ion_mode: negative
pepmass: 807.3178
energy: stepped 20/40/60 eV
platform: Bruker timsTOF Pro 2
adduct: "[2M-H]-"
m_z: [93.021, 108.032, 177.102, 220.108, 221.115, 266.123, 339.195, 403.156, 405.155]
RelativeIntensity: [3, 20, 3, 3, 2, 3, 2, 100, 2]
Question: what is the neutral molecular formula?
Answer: C18H24N6O3S
Question: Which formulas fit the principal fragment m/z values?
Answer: 108.032 C3H2N5-
Question: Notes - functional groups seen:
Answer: sulfonamide, benzene ring
Question: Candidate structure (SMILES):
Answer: CC(C)c1ccc(S(=O)(=O)NC(CC(C)C)c2nc(-c3nnc[nH]3)no2)cc1
